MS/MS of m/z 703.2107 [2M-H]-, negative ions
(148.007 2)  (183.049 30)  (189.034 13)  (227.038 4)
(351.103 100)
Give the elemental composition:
C16H20N2O5S
Precursor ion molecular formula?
C32H39N4O10S2-
Assigned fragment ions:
227.038 C10H11O4S-; 189.034 C6H9N2O3S-; 183.049 C9H11O2S-
Give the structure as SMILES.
Cc1noc(C)c1N(C)S(=O)(=O)c1cc(C(=O)O)ccc1C(C)C
Compound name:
3-[(3,5-dimethyl-1,2-oxazol-4-yl)(methyl)sulfamoyl]-4-(propan-2-yl)benzoic acid
MS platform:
Bruker timsTOF Pro 2
Which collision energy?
20/40/60 eV combined
CCS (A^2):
255.5
